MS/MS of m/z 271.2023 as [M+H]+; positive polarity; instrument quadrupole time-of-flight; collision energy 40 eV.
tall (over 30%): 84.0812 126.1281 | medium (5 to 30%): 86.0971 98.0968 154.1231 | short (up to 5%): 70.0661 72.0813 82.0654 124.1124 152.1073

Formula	C14H26N2O3
Smiles	CCCN1CCCC(C(=O)N(C)CC(=O)OCC)C1
Name	ethyl 2-[N-methyl-1-(1-propylpiperidin-3-yl)formamido]acetate
